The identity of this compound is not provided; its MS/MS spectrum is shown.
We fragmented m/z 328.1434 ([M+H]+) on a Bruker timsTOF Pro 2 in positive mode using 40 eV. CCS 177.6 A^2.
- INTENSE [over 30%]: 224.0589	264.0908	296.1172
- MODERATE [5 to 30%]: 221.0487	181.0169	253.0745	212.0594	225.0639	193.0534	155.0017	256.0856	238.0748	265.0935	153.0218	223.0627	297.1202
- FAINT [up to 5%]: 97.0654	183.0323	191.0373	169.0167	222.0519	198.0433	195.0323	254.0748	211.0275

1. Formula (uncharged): C15H22ClN3O3
2. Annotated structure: COCC1CC(OC)CN1c1ncc(C(=O)N(C)C)cc1Cl
